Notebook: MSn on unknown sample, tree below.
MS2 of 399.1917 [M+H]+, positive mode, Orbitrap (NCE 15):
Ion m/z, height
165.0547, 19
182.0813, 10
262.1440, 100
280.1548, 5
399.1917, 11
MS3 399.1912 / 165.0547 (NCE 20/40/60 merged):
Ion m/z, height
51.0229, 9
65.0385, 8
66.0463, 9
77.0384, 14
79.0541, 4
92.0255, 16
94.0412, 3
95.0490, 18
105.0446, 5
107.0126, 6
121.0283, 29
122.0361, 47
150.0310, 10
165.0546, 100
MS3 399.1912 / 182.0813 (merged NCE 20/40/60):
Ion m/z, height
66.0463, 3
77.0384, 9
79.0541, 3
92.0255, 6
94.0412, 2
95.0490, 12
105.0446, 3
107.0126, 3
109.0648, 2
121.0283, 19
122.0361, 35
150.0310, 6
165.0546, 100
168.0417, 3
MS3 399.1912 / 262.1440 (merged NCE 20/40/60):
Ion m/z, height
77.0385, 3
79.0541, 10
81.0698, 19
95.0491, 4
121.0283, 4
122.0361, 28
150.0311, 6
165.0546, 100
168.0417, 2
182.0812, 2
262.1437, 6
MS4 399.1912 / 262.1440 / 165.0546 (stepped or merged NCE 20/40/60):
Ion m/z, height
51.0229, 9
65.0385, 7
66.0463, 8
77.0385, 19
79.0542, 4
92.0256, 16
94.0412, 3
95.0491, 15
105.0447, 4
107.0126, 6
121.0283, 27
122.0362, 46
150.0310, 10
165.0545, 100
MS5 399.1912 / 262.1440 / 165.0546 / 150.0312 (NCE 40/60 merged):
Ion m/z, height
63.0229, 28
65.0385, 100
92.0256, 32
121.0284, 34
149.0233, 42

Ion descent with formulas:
C22H27N2O5+, minus C13H18N2O2 gives C9H9O3+
C22H27N2O5+, minus C13H15NO2 gives C9H12NO3+
C22H27N2O5+, minus C7H7NO2 gives C15H20NO3+, minus C6H11N gives C9H9O3+, minus CH3 gives C8H6O3+
formula: C22H26N2O5
smiles: COc1cccc(C(=O)NC2CCCC(OC(=O)Nc3ccccc3)C2)c1OC
